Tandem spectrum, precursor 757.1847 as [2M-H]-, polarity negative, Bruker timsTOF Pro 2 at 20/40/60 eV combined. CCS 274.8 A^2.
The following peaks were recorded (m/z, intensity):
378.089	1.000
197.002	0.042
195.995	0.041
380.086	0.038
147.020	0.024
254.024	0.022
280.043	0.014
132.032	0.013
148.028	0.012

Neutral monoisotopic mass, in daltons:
379.0950
Chemical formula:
C15H17N5O5S
Which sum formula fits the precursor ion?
C30H33N10O10S2-
Annotate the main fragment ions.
197.002 C7H5N2O3S-
Write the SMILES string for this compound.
CCc1noc(C2CC(O)CN2S(=O)(=O)c2ccc3[nH]c(=O)[nH]c3c2)n1
